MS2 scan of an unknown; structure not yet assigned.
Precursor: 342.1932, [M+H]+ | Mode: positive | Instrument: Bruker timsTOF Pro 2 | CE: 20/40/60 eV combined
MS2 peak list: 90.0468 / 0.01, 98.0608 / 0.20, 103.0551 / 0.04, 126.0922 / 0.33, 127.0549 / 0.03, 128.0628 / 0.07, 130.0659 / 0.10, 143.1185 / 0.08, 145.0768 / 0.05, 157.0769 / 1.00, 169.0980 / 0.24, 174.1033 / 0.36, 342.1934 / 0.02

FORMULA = C18H23N5O2
SMILES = O=C(NCCCN1CCCC1=O)NCc1ccc(-n2cccn2)cc1
